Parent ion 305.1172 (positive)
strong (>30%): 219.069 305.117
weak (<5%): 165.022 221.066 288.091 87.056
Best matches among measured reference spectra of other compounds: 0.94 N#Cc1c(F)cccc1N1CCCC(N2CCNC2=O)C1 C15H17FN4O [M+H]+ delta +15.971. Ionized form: [M+H]+. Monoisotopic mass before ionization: 304.1091. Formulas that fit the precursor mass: C13H22ClN2O2P (-2.7 ppm), C15H17ClN4O (+2.7 ppm), C12H23ClF2O2S (+7.9 ppm); 51 CHNOPSFCl formulas within 10 ppm. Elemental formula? C15H17ClN4O. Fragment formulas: 219.069 C12H12ClN2+. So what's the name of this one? 5-chloro-2-[3-(2-oxoimidazolidin-1-yl)piperidin-1-yl]benzonitrile. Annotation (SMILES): N#Cc1cc(Cl)ccc1N1CCCC(N2CCNC2=O)C1. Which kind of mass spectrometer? Bruker timsTOF Pro 2. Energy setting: 20 eV.
